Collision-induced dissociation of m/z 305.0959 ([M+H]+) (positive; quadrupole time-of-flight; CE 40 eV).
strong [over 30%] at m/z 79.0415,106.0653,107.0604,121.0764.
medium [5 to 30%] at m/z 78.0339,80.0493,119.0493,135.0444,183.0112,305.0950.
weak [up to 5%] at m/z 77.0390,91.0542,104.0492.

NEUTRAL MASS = 304.0882
FORMULA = C15H16N2O3S
SMILES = CC(NS(=O)(=O)c1ccc2c(c1)CCO2)c1cccnc1
NAME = N-[1-(pyridin-3-yl)ethyl]-2,3-dihydro-1-benzofuran-5-sulfonamide
